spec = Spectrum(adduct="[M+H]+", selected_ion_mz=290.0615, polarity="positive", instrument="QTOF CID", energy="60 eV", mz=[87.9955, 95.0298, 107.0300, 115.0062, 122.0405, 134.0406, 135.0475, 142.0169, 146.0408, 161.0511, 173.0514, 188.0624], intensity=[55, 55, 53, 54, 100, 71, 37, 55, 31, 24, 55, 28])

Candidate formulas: C8H17FNO5PS (-2.4 ppm), C13H9ClFN5 (+4.1 ppm), C11H13F2N3S2 (+8.1 ppm); 47 CHNOPSFCl formulas within 10 ppm. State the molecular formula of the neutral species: C13H9ClFN5. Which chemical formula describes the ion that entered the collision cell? C13H10ClFN5+. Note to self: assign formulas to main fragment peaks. 161.0511 C9H6FN2+; 146.0408 C9H5FN+; 115.0062 C4H4ClN2+; 95.0298 C6H4F+. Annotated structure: Fc1ccccc1-n1cc(Nc2ncncc2Cl)cn1.
